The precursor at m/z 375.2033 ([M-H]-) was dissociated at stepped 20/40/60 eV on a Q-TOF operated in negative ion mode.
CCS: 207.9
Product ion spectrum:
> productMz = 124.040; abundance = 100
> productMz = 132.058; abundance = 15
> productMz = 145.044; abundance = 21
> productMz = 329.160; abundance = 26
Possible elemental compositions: C16H32ClF3N2O2 (+0.4 ppm), C19H28N4O4 (-1.3 ppm), C19H28F4N2O (-8.5 ppm); 45 CHNOPSFCl formulas within 10 ppm. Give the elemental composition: C19H28N4O4. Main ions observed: 329.160 C17H21N4O3-, 124.040 C6H6NO2-. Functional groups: amide; tertiary amine; pyridine; piperazine; pyrrolidine. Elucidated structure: O=C(CN1CCCC1)N1CCN(C(=O)CCn2c(C)cc(O)cc2=O)CC1.
